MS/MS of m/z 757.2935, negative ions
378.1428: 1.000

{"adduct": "[2M-H]-", "formula": "C19H20F3N3O2", "instrument": "Bruker timsTOF Pro 2", "collision_energy": "stepped 20/40/60 eV", "ccs": "280.5"}
